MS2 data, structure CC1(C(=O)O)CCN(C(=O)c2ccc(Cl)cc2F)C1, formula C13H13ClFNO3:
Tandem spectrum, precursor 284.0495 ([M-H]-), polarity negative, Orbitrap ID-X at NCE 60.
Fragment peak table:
108.9846 100 C6H2Cl-
128.9908 95 C6H3ClF-
172.9804 3
